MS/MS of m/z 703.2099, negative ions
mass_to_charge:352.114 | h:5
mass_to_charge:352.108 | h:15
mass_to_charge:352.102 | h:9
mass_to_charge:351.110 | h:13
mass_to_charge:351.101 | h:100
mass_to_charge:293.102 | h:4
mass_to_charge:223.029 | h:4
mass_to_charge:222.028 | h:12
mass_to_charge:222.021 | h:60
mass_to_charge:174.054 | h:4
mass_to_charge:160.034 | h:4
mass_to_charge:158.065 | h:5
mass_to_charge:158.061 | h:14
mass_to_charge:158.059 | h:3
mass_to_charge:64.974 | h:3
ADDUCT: [2M-H]-
NEUTRAL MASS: 352.1093
FORMULA: C16H20N2O5S
PRECURSOR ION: C32H39N4O10S2-
FRAGMENTS: 158.061 C10H8NO-
GROUPS: carboxylic acid; methoxy; sulfonamide; benzene ring; pyridine
SMILES: CCC(C)N(CC(=O)O)S(=O)(=O)c1ccc(OC)c2cccnc12
INSTRUMENT: Bruker timsTOF Pro 2
COLLISION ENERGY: stepped 20/40/60 eV
CCS: 242.9
